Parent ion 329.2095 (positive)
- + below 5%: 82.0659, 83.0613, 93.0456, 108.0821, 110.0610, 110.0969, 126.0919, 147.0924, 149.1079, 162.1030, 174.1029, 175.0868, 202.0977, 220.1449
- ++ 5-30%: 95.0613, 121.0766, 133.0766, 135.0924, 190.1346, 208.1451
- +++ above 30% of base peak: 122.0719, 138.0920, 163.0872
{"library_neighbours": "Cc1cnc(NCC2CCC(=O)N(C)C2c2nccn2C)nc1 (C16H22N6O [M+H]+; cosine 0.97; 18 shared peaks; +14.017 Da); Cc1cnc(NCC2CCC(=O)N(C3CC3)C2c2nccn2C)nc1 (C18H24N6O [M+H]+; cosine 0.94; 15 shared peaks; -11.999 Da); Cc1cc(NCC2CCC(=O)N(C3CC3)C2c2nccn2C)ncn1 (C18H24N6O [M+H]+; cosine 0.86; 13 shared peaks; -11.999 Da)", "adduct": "[M+H]+", "candidate_formulas": "C15H29N4O2P (-1.8 ppm), C19H27F3O (+2.5 ppm), C17H24N6O (+3.2 ppm), C22H26F2 (+6.0 ppm), C11H29ClN6O3 (+9.9 ppm); 24 CHNOPSFCl formulas within 10 ppm", "formula": "C17H24N6O", "fragments": "163.0872 C9H11N2O+, 138.0920 C8H12NO+, 135.0924 C8H11N2+, 122.0719 C6H8N3+, 121.0766 C7H9N2+", "groups": "lactam, imidazole, pyrimidine", "smiles": "CCN1C(=O)CCC(CNc2ncc(C)cn2)C1c1nccn1C", "name": "(5R,6S)-1-ethyl-6-(1-methyl-1H-imidazol-2-yl)-5-{[(5-methylpyrimidin-2-yl)amino]methyl}piperidin-2-one", "instrument": "Bruker timsTOF Pro 2", "collision_energy": "40 eV", "ccs": "176.1"}
